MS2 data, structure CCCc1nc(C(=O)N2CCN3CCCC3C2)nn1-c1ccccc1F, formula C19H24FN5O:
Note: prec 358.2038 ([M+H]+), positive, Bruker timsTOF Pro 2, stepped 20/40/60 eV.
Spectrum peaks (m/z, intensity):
peaks <- data.frame(productMz = c(83.030, 95.030, 107.030, 124.100, 125.108, 135.036, 153.103, 163.031, 231.105, 232.090, 234.104, 250.100, 275.131, 315.162, 340.194, 358.205),
  I = c(43, 25, 21, 48, 50, 175, 26, 24, 141, 333, 26, 33, 178, 106, 50, 999))
